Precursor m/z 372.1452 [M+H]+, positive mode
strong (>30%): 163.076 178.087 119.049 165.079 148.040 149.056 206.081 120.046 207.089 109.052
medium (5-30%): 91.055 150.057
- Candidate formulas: C20H21NO6 (+2.8 ppm), C15H23Cl2N7 (-3.4 ppm), C10H20ClF2N9O2 (-4.7 ppm), C13H21F4N5OS (-6.4 ppm), C24H21NOS (+9.5 ppm); 80 CHNOPSFCl formulas within 10 ppm
- What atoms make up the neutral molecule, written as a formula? C20H21NO6
- Can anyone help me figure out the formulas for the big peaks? 178.087 C10H12NO2+, 165.079 C9H11NO2+, 163.076 C10H11O2+, 148.040 C8H6NO2+, 119.049 C8H7O+
- Substructure-indicative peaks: 91.055 = benzyl/tropylium
- Sum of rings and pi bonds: 11
- Substructures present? ester, amide, methoxy, benzene ring
- Which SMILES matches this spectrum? O1CCCOc2ccc(NC(=O)COc3ccc(CC(=O)OC)cc3)cc21
- What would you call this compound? methyl 2-(4-{[(3,4-dihydro-2H-1,5-benzodioxepin-7-yl)carbamoyl]methoxy}phenyl)acetate
- Instrument: Bruker timsTOF Pro 2
- CE: 40 eV
- CCS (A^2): 198.3
